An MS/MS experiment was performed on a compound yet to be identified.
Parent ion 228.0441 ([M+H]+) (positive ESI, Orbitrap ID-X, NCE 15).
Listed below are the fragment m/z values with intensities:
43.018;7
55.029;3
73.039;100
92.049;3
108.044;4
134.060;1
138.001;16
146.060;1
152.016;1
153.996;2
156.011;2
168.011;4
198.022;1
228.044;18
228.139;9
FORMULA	C8H9N3O3S
SMILES	C(=O)(CSc1ccccc1[N+](=O)[O-])NN
